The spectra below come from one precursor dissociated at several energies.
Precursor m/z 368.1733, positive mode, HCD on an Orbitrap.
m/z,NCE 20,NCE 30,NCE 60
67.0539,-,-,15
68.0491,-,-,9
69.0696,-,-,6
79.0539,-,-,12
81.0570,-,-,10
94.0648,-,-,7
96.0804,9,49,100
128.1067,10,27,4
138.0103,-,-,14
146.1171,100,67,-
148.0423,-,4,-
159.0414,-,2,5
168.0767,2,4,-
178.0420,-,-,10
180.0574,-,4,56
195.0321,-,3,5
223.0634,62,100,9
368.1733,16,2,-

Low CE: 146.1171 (C7H16NO2+) most intense. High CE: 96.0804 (C6H10N+) most intense.
{"adduct": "[M+H]+", "fragments": "223.0634 C11H12ClN2O+, 180.0574 C10H11ClN+, 178.0420 C10H9ClN+, 146.1171 C7H16NO2+, 138.0103 C7H5ClN+, 128.1067 C7H14NO+, 96.0804 C6H10N+, 79.0539 C6H7+", "formula": "C18H26ClN3O3", "smiles": "N(C(=O)N1CCC(O)(COC)CC1)C1CCN(c2cccc(Cl)c2)C1"}
